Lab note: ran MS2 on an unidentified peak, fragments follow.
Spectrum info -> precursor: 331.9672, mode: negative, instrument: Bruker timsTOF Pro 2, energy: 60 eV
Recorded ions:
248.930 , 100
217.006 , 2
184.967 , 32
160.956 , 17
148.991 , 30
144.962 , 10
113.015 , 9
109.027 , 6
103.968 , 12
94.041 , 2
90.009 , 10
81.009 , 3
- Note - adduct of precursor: [M-H]-
- What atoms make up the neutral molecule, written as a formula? C11H9Cl2N3O3S
- Tentative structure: c1(NS(=O)(=O)c2cccc(Cl)c2Cl)ncc(OC)cn1
